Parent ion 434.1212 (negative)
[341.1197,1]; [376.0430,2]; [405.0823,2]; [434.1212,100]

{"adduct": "[M-H]-", "formula": "C20H25N3O4S2", "smiles": "CCOc1ccc(OCC)c(NS(=O)(=O)c2c(C)sc(C)c2-c2cc(C)[nH]n2)c1", "instrument": "Orbitrap ID-X", "collision_energy": "NCE 20"}
